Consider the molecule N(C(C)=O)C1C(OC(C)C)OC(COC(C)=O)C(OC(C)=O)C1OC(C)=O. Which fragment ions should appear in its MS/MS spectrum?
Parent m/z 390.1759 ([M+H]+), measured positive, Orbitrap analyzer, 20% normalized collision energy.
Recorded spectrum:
ProductMz = 60.0444, 81.0335, 106.0652, 108.0445, 109.0285, 126.0550, 127.0390, 138.0551, 150.0551, 168.0658, 169.0498, 210.0765
height = 30, 43, 41, 47, 293, 125, 27, 25, 999, 299, 22, 251
label = C2H6NO+, C5H5O+, -, C6H6NO+, C6H5O2+, C6H8NO2+, C6H7O3+, C7H8NO2+, -, C8H10NO3+, C8H9O4+, C10H12NO4+
